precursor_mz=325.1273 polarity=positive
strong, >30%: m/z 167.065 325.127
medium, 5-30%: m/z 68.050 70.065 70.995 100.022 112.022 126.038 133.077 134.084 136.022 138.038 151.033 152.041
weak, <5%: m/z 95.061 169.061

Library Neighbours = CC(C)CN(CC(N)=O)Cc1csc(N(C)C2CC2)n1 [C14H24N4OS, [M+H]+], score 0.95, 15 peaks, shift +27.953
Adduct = [M+H]+
Formula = C13H20N6S2
Smiles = CC(C)n1c(N)nnc1SCc1csc(N(C)C2CC2)n1
Instrument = Bruker timsTOF Pro 2
Collision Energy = 20/40/60 eV combined
Ccs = 173.2
